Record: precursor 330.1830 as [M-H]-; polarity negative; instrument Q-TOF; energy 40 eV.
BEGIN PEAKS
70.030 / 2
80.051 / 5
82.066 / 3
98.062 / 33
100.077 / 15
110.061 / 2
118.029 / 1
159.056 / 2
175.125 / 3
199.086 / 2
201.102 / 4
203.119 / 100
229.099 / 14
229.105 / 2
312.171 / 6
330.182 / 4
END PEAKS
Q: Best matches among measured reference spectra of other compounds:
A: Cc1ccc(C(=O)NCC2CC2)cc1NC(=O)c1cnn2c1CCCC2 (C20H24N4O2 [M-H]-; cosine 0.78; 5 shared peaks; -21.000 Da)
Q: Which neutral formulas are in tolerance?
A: C18H25N3O3 (+2.1 ppm), C16H30NO4P (-2.9 ppm), C15H29ClF3NO (+3.9 ppm); 23 CHNOPSFCl formulas within 10 ppm
Q: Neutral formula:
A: C18H25N3O3
Q: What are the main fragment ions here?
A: 312.171 C18H22N3O2-; 229.099 C13H13N2O2-; 203.119 C12H15N2O-; 201.102 C12H13N2O-; 100.077 C5H10NO-; 98.062 C5H8NO-; 80.051 C5H6N-
Q: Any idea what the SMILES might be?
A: O=C(Nc1cccc(C(=O)N2CCCCC2)c1)N1CCCC(O)C1
